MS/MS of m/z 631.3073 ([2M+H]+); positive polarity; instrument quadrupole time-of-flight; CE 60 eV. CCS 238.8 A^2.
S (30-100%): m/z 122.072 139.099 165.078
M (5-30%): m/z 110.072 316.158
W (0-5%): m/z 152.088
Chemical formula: C16H18FN5O
Key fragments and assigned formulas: 122.072 C6H8N3+, 110.072 C5H8N3+
Which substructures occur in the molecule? urea, benzene ring, aryl fluoride
Can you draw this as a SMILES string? O=C(NCc1nnc2n1CCC2)NC1(c2ccccc2F)CC1
